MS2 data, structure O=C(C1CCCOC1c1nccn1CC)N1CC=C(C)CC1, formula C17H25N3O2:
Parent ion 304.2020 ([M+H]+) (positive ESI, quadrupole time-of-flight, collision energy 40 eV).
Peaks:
M/Z | Intensity | Ion
:--- | :--- | :---
82.065 | 13 | C5H8N+
95.049 | 3 | C6H7O+
109.076 | 4 | C6H9N2+
111.044 | 18 | C6H7O2+
123.056 | 16 | C6H7N2O+
125.072 | 3 | C6H9N2O+
133.076 | 5 | C8H9N2+
135.092 | 9 | C8H11N2+
151.086 | 4 | C8H11N2O+
161.071 | 3 | C9H9N2O+
161.108 | 10 | C10H13N2+
163.087 | 6 | C9H11N2O+
163.124 | 7 | C10H15N2+
177.102 | 3 | C10H13N2O+
179.082 | 17 | C9H11N2O2+
179.118 | 4 | C10H15N2O+
181.133 | 4 | C10H17N2O+
189.103 | 10 | C11H13N2O+
207.113 | 100 | C11H15N2O2+
209.125 | 4 | 
CCS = 171.1
